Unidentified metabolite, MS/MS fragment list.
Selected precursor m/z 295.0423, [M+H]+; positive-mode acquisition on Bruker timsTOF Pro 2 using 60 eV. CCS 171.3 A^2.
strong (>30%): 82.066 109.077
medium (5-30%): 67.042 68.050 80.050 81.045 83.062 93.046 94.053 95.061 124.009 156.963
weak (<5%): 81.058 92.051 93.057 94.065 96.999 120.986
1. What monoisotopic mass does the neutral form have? 294.0342
2. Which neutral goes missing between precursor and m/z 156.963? C7H10N2O
3. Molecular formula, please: C12H11ClN4OS
4. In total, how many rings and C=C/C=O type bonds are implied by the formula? 9
5. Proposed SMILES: CC(c1cnn(C)c1)c1nc(-c2ccsc2Cl)no1
